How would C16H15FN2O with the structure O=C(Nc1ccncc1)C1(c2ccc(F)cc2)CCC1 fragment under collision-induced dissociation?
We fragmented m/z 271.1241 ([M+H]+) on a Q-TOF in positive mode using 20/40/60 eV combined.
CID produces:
271.125:999 243.094:283 149.077:543 121.045:864 109.045:633 101.039:335 96.044:324 95.061:430
Collision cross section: 165.5
